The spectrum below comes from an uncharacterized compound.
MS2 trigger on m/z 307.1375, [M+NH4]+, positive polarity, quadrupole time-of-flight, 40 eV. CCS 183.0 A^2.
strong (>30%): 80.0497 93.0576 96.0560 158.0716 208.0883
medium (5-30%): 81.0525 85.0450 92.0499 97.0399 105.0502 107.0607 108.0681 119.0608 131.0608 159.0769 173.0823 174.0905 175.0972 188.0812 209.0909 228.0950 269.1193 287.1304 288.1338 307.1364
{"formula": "C12H14F3N3O2", "smiles": "O=C(NCC(F)(F)F)c1cccnc1N1CCOCC1"}
